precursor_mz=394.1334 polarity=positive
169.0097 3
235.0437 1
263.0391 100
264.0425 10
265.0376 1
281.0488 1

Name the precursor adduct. [M+H]+. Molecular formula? C19H21ClFN3O3. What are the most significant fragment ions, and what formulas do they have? 263.0391 C13H9ClFN2O+. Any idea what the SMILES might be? COC1CN(C(=O)c2nn(-c3cccc(Cl)c3F)c3c2CCC3)CC1OC. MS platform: Bruker timsTOF Pro 2. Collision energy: 40 eV. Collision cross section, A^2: 194.3.
